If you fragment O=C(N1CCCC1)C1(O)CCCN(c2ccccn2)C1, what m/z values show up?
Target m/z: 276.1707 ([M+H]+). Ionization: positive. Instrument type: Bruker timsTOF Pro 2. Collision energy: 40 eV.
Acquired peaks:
mass, Intensity, assignment
72.082, 3, C4H10N+
98.061, 6, C5H8NO+
107.061, 66, C6H7N2+
121.076, 6, C7H9N2+
149.072, 7, C8H9N2O+
159.092, 14, C10H11N2+
177.103, 100, C10H13N2O+
187.087, 10, C11H11N2O+
CCS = 161.8
